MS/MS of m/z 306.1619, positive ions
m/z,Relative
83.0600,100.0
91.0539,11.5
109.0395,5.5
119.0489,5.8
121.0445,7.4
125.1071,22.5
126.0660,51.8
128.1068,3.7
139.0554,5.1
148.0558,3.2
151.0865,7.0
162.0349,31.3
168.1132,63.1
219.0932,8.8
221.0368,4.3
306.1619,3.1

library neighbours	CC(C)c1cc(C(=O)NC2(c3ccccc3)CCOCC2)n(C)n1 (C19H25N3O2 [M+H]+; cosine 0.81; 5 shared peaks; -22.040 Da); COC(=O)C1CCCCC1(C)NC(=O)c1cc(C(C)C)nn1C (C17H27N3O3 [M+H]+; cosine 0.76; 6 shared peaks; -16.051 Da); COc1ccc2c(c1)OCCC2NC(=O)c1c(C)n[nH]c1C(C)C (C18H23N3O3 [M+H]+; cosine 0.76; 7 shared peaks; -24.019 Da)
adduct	[M+H]+
candidate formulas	C16H20FN3O2 (+2.2 ppm), C15H25ClFNO2 (-3.8 ppm), C11H21ClFN7 (+5.0 ppm); 12 CHNOPSFCl formulas within 5 ppm
formula	C16H20FN3O2
diagnostic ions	91.0539 = benzyl/tropylium
smiles	CC(C)c1cc(C(=O)NC(CO)c2ccc(F)cc2)n(C)n1
instrument	Orbitrap ID-X
collision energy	45% (normalized)
